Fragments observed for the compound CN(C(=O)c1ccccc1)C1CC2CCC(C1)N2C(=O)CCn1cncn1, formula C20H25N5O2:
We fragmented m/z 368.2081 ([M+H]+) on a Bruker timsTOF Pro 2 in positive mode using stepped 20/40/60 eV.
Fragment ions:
| m/z | rel. int. | ion |
|---|---|---|
| 368.209 | 100 | C20H26N5O2+ |
| 105.034 | 63 | C7H5O+ |
| 110.097 | 19 | C7H12N+ |
| 77.039 | 19 | C6H5+ |
| 299.176 | 16 | C18H23N2O2+ |
| 124.051 | 14 | C5H6N3O+ |
| 164.108 | 13 | C10H14NO+ |
| 136.076 | 10 | C8H10NO+ |
| 93.070 | 9 | C7H9+ |
| 91.054 | 5 | C7H7+ |
| 228.139 | 4 | C15H18NO+ |
| 233.141 | 3 | C12H17N4O+ |
| 72.045 | 3 | C3H6NO+ |
| 134.097 | 3 | C9H12N+ |
| 122.097 | 2 | C8H12N+ |
| 226.123 | 2 | C15H16NO+ |
| 70.040 | 2 | C2H4N3+ |
| 94.068 | 2 |  |
| 146.097 | 2 | C10H12N+ |
Ion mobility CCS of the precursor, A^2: 184.8
